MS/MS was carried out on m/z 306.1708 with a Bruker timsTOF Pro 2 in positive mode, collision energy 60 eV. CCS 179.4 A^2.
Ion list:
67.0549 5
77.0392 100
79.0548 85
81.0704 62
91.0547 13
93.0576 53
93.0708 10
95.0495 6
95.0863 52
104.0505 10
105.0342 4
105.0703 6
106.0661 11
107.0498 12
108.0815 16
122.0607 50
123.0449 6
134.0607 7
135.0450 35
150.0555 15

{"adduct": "[M+H]+", "neutral_mass": "305.1627", "precursor_ion": "C17H24NO4+", "fragments": "135.0450 C8H7O2+; 122.0607 C7H8NO+; 108.0815 C7H10N+; 95.0863 C7H11+; 93.0576 C6H7N+; 81.0704 C6H9+; 79.0548 C6H7+; 77.0392 C6H5+", "diagnostic_ions": "77.0392 = phenyl", "formula": "C17H23NO4", "rdbe": "7", "groups": "carboxylic acid; amide; methoxy; benzene ring", "smiles": "COC1CCCC(CC(=O)Nc2ccc(C(=O)O)c(C)c2)C1"}
